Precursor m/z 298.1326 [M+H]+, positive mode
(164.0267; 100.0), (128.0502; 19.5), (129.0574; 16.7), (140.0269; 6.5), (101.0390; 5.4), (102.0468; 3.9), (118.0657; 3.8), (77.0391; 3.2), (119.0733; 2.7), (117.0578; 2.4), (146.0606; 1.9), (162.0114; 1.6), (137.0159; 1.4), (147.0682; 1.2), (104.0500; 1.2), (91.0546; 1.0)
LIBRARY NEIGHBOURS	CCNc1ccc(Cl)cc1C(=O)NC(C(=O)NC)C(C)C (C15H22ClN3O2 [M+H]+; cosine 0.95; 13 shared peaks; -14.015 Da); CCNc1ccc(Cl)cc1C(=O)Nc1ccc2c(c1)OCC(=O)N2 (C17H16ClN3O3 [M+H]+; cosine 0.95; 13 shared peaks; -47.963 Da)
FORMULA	C14H20ClN3O2
FRAGMENTS	164.0267 C9H7ClN+, 129.0574 C9H7N+, 128.0502 C9H6N+
SMILES	c1(C(=O)NCC(=O)N(C)CC)cc(Cl)ccc1NCC
INSTRUMENT	Bruker timsTOF Pro 2
COLLISION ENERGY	60 eV
CCS	171.9
